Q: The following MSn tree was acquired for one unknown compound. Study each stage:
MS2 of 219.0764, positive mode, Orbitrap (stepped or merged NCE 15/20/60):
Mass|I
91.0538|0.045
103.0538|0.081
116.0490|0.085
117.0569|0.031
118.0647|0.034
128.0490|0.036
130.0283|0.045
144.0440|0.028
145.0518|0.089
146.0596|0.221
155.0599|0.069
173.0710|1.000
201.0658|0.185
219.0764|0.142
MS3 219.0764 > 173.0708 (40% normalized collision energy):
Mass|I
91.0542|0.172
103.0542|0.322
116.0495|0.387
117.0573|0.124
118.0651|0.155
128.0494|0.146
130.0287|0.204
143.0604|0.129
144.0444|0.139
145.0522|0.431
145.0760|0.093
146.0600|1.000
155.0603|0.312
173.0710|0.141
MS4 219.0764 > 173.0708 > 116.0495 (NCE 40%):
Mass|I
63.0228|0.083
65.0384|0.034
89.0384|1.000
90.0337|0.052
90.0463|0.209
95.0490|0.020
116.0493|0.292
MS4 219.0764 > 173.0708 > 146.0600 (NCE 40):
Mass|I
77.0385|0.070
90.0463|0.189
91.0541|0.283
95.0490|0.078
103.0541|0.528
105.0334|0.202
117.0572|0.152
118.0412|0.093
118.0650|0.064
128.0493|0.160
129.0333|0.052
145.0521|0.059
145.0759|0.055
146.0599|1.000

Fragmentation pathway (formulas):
C11H11N2O3+ -(CH2O2)-> C10H9N2O+ -(C2H3NO)-> C8H6N+
C11H11N2O3+ -(CH2O2)-> C10H9N2O+ -(CHN)-> C9H8NO+
Adduct	[M+H]+
Formula	C11H10N2O3
Smiles	Cc1nn(CC(=O)O)c(=O)c2ccccc12
